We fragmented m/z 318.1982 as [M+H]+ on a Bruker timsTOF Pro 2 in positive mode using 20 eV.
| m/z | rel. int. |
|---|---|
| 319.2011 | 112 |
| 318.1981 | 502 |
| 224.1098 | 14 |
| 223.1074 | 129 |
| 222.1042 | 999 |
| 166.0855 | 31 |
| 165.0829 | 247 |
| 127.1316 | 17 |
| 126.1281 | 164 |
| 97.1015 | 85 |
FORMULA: C18H24FN3O
SMILES: CC1CCCCC1NCC(=O)N(C)Cc1cc(C#N)ccc1F
